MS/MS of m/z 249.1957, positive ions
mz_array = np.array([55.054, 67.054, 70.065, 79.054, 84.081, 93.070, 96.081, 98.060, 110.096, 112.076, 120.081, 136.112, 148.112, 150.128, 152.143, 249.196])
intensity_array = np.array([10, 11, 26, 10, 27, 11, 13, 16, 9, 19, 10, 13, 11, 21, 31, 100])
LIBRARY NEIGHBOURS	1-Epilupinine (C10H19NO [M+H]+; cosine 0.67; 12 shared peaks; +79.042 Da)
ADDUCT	[M+H]+
FORMULA	C15H24N2O
PRECURSOR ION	C15H25N2O+
DIAGNOSTIC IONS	84.081 = tetrahydropyridinium (piperidine type)
GROUPS	lactam, tertiary amine, piperidine
SMILES	O=C1CCCC2C3CCCN4CCCC(CN12)C34
MAIN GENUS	Sophora
INSTRUMENT	Orbitrap ID-X
COLLISION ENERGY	NCE 60%
